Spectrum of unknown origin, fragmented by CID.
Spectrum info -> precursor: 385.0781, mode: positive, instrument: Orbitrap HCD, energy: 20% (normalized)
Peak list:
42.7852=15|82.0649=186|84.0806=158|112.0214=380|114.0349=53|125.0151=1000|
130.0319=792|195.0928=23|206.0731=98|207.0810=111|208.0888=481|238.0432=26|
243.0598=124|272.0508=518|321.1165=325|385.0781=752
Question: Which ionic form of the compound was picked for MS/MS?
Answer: [M+H]+
Question: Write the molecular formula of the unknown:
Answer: C17H18ClFN2O3S
Question: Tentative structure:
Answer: O(CC1CCN(S(=O)(=O)Cc2cccc(Cl)c2)C1)c1ccc(F)cn1
